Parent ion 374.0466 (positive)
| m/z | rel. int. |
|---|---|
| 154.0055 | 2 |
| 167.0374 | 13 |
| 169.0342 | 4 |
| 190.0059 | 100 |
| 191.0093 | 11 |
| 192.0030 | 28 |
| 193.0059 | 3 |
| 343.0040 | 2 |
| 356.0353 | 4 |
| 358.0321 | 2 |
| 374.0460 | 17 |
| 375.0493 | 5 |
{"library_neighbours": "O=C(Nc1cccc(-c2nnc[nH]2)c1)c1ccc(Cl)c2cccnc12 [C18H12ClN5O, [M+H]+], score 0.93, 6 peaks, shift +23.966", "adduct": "[M+H]+", "candidate_formulas": "C18H13Cl2N3O2 (+2.3 ppm), C11H14F3N3O4S2 (+4.1 ppm), C13H19Cl2FNO4P (-5.2 ppm), C8H8ClF4N9O2 (-8.7 ppm); 166 CHNOPSFCl formulas within 10 ppm", "formula": "C18H13Cl2N3O2", "fragments": "356.0353 C18H12Cl2N3O+; 190.0059 C10H5ClNO+; 167.0374 C8H8ClN2+", "neutral_losses": "H2O (water) to 356.0353", "smiles": "CNC(=O)c1cc(NC(=O)c2cc(Cl)cc3cccnc23)ccc1Cl", "instrument": "Bruker timsTOF Pro 2", "collision_energy": "20 eV", "ccs": "190.4"}
